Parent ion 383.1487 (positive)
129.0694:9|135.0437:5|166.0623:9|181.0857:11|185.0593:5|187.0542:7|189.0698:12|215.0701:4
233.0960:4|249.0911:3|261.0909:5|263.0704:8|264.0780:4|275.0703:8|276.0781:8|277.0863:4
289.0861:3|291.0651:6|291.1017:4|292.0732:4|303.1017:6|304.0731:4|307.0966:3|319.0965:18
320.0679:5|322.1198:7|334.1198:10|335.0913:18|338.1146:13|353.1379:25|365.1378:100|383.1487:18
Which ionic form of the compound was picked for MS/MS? [M+H-2H2O]+
Proposed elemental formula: C22H26O8
Annotation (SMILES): COc1cc(C2c3cc4c(cc3C(O)C(CO)C2CO)OCO4)cc(OC)c1OC
Proper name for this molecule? Picropodophyllol
Which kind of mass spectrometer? Orbitrap ID-X, MSn scans merged into one pseudo-MS2
Energy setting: NCE 15/20/40/60 merged
